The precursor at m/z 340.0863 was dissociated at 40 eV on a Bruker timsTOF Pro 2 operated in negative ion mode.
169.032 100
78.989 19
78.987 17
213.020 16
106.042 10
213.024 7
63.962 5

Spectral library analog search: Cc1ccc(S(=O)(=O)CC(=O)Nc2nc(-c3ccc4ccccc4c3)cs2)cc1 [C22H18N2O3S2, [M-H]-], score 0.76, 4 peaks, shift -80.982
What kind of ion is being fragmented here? [M-H]-
Mass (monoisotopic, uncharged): 341.0933
Formulas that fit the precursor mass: C15H19NO6S (+0.8 ppm), C14H20N3O3PS (-8.0 ppm), C15H17ClF5N (-9.9 ppm); 78 CHNOPSFCl formulas within 10 ppm
Formula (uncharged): C15H19NO6S
Which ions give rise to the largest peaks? 169.032 C8H9O2S-; 78.987 CH3O2S-; 63.962 O2S-
How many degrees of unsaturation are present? 7
What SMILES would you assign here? Cc1ccc(C(=O)N2CCOC(CC(=O)O)C2)cc1S(C)(=O)=O
